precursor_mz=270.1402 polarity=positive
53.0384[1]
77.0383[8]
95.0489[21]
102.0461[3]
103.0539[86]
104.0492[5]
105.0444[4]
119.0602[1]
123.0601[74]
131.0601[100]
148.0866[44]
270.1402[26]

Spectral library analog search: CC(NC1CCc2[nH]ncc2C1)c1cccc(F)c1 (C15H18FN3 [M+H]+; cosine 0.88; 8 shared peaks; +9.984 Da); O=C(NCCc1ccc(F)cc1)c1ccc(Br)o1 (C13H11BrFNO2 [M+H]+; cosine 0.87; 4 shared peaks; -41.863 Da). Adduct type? [M+H]+. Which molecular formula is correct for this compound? C16H16FN3. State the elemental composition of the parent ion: C16H17FN3+. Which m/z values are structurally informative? 77.0383 = phenyl. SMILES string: CC(NCc1ccc2cn[nH]c2c1)c1ccccc1F. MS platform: Orbitrap ID-X. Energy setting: NCE 15/20/30/60 merged.
